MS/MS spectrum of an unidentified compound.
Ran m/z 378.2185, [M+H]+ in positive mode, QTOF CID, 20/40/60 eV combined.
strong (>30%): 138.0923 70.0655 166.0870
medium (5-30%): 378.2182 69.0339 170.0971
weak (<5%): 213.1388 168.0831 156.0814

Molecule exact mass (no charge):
377.2103
The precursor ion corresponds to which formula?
C23H28N3O2+
Peak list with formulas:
166.0870 C9H12NO2+; 138.0923 C8H12NO+; 70.0655 C4H8N+
m/z 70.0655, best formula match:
C4H8N+
Determine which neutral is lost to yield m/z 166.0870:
C14H16N2
Is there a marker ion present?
70.0655 = pyrrolinium (proline/pyrrolidine immonium)
Identify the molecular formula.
C23H27N3O2
Double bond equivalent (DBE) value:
12
Which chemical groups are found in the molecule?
amide; benzene ring; pyridine; piperidine; pyrrolidine
Annotated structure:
O=C(C1CCCN1C(=O)C1CC1)N1CCC(c2cccc3cnccc23)CC1
